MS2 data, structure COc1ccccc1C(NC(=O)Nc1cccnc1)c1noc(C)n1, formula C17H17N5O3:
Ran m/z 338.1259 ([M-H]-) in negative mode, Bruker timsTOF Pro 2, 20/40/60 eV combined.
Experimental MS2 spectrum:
ABUNDANT [30-100%]: m/z 83.0254 [C3H3N2O-] 144.0560 296.1281 338.1248
LESS ABUNDANT [5-30%]: m/z 93.0450 116.0535 [C8H6N-] 118.0307 131.0400 186.0687 [C10H8N3O-] 218.0881 221.0803 221.0832 295.1212
LOW ABUNDANCE [0-5%]: m/z 131.0355 186.1020
Collision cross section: 179.9
